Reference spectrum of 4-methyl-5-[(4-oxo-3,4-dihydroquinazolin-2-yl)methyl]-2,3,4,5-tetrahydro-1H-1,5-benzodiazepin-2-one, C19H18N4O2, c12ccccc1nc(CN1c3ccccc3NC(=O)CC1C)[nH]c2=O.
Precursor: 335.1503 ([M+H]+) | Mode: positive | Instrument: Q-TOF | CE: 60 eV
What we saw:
mz:77.039 abundance:164 ann:C6H5+
mz:92.050 abundance:138 ann:C6H6N+
mz:94.065 abundance:139 ann:C6H8N+
mz:106.066 abundance:172 ann:C7H8N+
mz:107.061 abundance:167 ann:C6H7N2+
mz:108.068 abundance:114 ann:C6H8N2+
mz:119.061 abundance:598 ann:C7H7N2+
mz:121.076 abundance:164 ann:C7H9N2+
mz:129.045 abundance:166 ann:C8H5N2+
mz:130.032 abundance:171
mz:130.066 abundance:192 ann:C9H8N+
mz:131.062 abundance:171 ann:C8H7N2+
mz:132.045 abundance:264 ann:C8H6NO+
mz:132.069 abundance:823 ann:C8H8N2+
mz:147.056 abundance:319 ann:C8H7N2O+
mz:147.092 abundance:1000 ann:C9H11N2+
mz:156.069 abundance:149 ann:C10H8N2+
mz:157.076 abundance:234 ann:C10H9N2+
mz:159.092 abundance:136 ann:C10H11N2+
mz:171.092 abundance:179 ann:C11H11N2+
Ion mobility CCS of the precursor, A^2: 176.2
